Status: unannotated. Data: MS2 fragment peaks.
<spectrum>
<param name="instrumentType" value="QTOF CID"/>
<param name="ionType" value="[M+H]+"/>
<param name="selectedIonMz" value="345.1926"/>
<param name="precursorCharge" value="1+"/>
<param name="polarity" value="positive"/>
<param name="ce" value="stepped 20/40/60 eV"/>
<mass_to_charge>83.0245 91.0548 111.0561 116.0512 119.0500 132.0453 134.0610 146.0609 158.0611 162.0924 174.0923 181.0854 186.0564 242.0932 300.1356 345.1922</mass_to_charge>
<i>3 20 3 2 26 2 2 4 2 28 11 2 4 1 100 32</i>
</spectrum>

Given [M+H]+, one obtains M = 345.1926 - 1.0073 = 344.1853 Da.
formula_candidates=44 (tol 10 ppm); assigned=C18H24N4O3; error=+1.4 ppm; rdbe=9
Product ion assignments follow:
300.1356 C16H18N3O3+, loss of dimethylamine or ethylamine (C2H7N)
174.0923 C11H12NO+, loss of C7H13N3O2
162.0924 C10H12NO+, loss of C8H13N3O2
146.0609 C9H8NO+, loss of C9H17N3O2
119.0500 C8H7O+, loss of C10H18N4O2
91.0548 C7H7+, loss of C11H18N4O3; benzyl/tropylium
The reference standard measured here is N,N-dimethyl-2-{[(2R,6R)-2-methyl-6-(3-methyl-1,2,4-oxadiazol-5-yl)morpholin-4-yl]methyl}benzamide, C18H24N4O3, Cc1noc(C2CN(Cc3ccccc3C(=O)N(C)C)CC(C)O2)n1.
